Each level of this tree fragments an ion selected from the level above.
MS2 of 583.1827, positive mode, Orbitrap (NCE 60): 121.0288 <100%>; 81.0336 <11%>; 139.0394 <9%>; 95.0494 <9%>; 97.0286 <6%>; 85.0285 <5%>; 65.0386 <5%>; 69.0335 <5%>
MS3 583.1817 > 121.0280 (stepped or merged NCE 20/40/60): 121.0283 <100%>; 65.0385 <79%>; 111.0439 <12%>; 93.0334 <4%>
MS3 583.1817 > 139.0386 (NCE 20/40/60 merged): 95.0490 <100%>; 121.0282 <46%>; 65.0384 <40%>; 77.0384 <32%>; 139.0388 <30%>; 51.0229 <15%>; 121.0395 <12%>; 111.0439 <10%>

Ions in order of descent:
C30H31O12+ -(C23H26O10)-> C7H5O2+
C30H31O12+ -(C23H24O9)-> C7H7O3+
ADDUCT	[M+H-H2O]+
FORMULA	C30H32O13
NP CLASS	Terpenoids / Monoterpenoids / Pinane monoterpenoids
SMILES	CC12CC3(O)OC(O1)C1(COC(=O)c4ccccc4)C3CC21OC1OC(COC(=O)c2ccc(O)cc2)C(O)C(O)C1O
NAME	mudanpioside C
